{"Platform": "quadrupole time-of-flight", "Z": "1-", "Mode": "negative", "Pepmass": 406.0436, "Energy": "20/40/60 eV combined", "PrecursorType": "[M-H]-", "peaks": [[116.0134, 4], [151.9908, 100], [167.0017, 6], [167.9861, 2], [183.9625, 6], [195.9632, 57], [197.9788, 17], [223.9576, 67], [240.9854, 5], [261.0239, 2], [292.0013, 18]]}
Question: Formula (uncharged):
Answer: C18H15ClFN3O3S
Question: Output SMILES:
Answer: NC(=O)CCN(C(=O)CSc1nc2cc(Cl)ccc2o1)c1ccc(F)cc1
Question: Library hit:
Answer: 3-{2-[(5-chloro-1,3-benzoxazol-2-yl)sulfanyl]-N-(4-fluorophenyl)acetamido}propanamide
